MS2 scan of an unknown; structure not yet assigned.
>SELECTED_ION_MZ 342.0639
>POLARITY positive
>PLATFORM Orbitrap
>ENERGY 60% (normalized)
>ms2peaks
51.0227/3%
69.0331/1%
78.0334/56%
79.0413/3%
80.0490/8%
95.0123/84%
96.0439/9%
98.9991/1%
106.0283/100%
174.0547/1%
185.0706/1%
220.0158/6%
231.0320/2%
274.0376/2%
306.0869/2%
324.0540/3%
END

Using [M+H]+, the arithmetic 342.0639 - 1.0073 gives 341.0566 Da for M.
5 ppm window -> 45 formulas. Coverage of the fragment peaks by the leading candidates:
C17H12ClN3O3 -0.3 ppm, 100%
C9H14Cl2FN7O2 -1.1 ppm, 100%
C9H16ClN5O5S +1.6 ppm, 100%
C12H13Cl2N7O +2.2 ppm, 100%
The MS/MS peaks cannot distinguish C17H12ClN3O3 from C12H13Cl2N7O. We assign C17H12ClN3O3 (-0.3 ppm error, RDBE 13).
Main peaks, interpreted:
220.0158 C11H7ClNO2+, loss of C6H6N2O
106.0283 C6H4NO+, loss of C11H9ClN2O2
95.0123 C5H3O2+, loss of C12H10ClN3O
80.0490 C5H6N+, loss of C12H7ClN2O3
78.0334 C5H4N+, loss of C12H9ClN2O3
Record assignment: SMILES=O=C(Nc1ccc(NC(=O)c2ccco2)c(Cl)c1)c1cccnc1; formula=C17H12ClN3O3
